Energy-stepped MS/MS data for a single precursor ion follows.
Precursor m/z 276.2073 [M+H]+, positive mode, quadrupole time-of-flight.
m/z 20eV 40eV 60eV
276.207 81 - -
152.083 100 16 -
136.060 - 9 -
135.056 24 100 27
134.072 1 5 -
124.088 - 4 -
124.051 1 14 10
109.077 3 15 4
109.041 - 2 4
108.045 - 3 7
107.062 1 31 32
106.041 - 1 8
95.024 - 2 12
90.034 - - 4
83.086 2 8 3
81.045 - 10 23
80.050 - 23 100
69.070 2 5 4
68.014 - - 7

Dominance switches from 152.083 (C7H10N3O+) to 80.050 (C5H6N+) across the collision energy range.
- Major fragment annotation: 152.083 C7H10N3O+, 135.056 C7H7N2O+, 124.051 C5H6N3O+, 109.077 C6H9N2+, 107.062 C6H7N2+, 95.024 C4H3N2O+, 81.045 C4H5N2+, 80.050 C5H6N+
- Elemental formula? C16H25N3O
- Structure, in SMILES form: CCCCC1CCCC1NC(=O)c1c[nH]nc1C1CC1
